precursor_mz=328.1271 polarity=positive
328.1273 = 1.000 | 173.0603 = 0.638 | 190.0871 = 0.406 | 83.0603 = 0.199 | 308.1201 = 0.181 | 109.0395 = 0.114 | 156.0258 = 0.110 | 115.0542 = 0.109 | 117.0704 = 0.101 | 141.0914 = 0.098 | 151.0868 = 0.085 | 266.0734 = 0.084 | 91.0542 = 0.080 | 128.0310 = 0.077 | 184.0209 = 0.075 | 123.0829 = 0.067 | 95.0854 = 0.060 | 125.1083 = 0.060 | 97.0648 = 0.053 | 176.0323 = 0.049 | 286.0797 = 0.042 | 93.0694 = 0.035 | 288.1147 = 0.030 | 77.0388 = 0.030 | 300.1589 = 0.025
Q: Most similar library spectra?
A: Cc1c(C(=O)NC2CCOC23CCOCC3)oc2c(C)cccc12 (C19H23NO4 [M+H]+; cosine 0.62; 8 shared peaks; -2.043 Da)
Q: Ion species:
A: [M+H]+
Q: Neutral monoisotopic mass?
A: 327.1195
Q: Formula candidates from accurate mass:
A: C15H16F3N3O2 (+1.1 ppm), C11H26N3O2PS2 (-1.8 ppm), C15H19F2N3OS (-5.7 ppm), C9H18F5N3O4 (-5.9 ppm); 53 CHNOPSFCl formulas within 10 ppm
Q: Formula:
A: C15H16F3N3O2
Q: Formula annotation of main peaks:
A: 308.1201 C15H16F2N3O2+, 109.0395 C5H5N2O+, 83.0603 C4H7N2+
Q: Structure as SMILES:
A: CC(C)c1cc(C(=O)Nc2ccc(O)c(C(F)(F)F)c2)n(C)n1
Q: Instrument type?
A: Bruker timsTOF Pro 2
Q: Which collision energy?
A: 20/40/60 eV combined
Q: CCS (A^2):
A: 180.2
